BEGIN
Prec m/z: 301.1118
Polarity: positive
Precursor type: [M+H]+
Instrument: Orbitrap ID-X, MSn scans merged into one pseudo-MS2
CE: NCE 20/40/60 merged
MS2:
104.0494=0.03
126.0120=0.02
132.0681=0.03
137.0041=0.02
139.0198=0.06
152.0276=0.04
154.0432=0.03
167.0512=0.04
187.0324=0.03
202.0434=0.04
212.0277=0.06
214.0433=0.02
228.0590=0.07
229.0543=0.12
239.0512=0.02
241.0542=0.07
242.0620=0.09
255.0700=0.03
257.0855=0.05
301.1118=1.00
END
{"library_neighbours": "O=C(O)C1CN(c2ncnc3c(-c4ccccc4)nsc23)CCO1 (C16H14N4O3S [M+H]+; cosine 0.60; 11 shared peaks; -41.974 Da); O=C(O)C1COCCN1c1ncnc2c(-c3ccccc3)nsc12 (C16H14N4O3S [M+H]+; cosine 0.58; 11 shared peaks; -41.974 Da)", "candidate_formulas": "C15H16N4OS (+0.1 ppm), C14H18ClFN2O2 (+1.5 ppm), C10H11F3N8 (-4.5 ppm); 19 CHNOPSFCl formulas within 5 ppm", "formula": "C15H16N4OS", "groups": "alcohol, benzene ring, pyrimidine", "smiles": "CCN(CCO)c1ncnc2c(-c3ccccc3)nsc12", "name": "2-[ethyl({3-phenyl-[1,2]thiazolo[4,5-d]pyrimidin-7-yl})amino]ethan-1-ol"}
